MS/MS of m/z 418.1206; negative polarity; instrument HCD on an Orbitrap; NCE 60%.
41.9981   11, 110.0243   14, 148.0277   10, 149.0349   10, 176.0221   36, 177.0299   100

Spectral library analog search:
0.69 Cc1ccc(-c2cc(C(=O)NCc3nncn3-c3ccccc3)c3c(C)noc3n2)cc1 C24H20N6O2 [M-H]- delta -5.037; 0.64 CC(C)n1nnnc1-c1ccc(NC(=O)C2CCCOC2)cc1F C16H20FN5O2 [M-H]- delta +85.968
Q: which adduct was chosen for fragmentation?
[M-H]-
Molecular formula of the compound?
C20H19F2N3O5
What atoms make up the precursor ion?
C20H18F2N3O5-
Which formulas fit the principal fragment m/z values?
177.0299 C8H5N2O3-; 176.0221 C8H4N2O3-; 149.0349 C7H5N2O2-; 148.0277 C7H4N2O2-; 110.0243 C5H4NO2-; 41.9981 CNO-
What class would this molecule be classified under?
Organoheterocyclic compounds > Pyridines and derivatives > Pyridinecarboxylic acids and derivatives
Candidate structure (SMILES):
c1(O)c2n(cc(C(=O)NCc3ccc(F)cc3F)c1=O)CC1OCCC(C)N1C2=O
Any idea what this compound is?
Dolutegravir
